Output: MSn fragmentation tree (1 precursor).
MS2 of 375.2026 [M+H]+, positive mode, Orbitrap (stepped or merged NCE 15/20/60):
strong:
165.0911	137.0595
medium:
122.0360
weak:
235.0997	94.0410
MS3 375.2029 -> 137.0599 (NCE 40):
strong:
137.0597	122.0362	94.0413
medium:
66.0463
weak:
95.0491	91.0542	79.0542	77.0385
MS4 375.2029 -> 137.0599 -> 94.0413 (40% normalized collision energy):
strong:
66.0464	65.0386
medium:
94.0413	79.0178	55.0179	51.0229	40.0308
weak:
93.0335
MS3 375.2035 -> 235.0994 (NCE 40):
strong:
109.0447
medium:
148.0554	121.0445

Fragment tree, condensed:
C19H27N4O4+ -(C11H18N4O2)-> C8H9O2+ -(C2H3O)-> C6H6O+
Suggest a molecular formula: C19H26N4O4
Tentative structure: CCOc1ccc(CNC(=O)N2CCCC(c3nc(C)no3)C2)cc1OC
